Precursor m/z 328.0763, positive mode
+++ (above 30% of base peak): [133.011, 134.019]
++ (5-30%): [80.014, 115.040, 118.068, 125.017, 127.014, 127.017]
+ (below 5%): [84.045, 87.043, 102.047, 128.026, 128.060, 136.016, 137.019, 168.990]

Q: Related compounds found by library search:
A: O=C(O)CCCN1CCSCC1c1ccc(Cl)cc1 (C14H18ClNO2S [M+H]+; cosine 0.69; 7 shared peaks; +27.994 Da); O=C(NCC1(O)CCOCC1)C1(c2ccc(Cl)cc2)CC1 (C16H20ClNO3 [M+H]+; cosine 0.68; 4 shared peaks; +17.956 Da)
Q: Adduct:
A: [M+H]+
Q: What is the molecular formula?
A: C15H18ClNO3S
Q: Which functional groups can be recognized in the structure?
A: ester; amide; methoxy; thioether; benzene ring; aryl chloride
Q: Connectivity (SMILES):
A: C1(c2ccc(Cl)cc2)CSCCN1C(=O)CCC(=O)OC
Q: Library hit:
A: methyl 4-[3-(4-chlorophenyl)thiomorpholin-4-yl]-4-oxobutanoate
Q: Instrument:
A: Bruker timsTOF Pro 2
Q: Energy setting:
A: 60 eV
Q: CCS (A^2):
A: 166.6
